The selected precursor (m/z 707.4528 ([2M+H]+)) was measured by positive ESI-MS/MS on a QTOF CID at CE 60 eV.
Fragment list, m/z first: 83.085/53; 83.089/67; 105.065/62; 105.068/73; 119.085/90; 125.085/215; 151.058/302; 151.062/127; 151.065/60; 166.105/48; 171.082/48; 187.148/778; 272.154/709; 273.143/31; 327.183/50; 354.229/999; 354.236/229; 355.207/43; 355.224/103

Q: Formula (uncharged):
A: C20H27N5O
Q: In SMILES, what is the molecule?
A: O=C(NCCc1ccc(C2CCCCC2)cc1)N1CCn2ncnc2C1
